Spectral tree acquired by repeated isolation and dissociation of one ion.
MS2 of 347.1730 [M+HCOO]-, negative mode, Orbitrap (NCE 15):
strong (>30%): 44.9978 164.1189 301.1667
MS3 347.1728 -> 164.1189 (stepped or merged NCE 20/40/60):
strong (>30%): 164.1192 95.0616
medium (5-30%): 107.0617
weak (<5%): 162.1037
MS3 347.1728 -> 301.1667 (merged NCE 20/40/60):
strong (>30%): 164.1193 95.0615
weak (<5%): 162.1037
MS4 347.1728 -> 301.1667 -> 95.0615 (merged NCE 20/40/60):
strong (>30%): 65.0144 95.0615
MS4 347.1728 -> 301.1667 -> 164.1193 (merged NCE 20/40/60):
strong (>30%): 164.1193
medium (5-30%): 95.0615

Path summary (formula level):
C17H23N4O4- -(C8H9NO4)-> C9H14N3-
C17H23N4O4- -(CH2O2)-> C16H21N4O2- -(C11H14N2O2)-> C5H7N2-
C17H23N4O4- -(CH2O2)-> C16H21N4O2- -(C7H7NO2)-> C9H14N3-
Q: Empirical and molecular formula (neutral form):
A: C16H22N4O2
Q: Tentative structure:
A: C1CCN(C(=O)NCCc2ccco2)CC1c1cc(C)[nH]n1
